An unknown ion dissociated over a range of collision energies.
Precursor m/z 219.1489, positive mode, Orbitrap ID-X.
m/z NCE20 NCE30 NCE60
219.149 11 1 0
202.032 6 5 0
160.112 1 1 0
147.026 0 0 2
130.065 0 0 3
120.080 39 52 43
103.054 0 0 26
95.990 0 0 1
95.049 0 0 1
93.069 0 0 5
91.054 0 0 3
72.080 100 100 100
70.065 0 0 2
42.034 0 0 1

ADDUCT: [M+H]+
FRAGMENTS: 120.080 C8H10N+, 103.054 C8H7+, 72.080 C4H10N+
FORMULA: C13H18N2O
SMILES: CC1(C)NC(Cc2ccccc2)C(=O)N1C
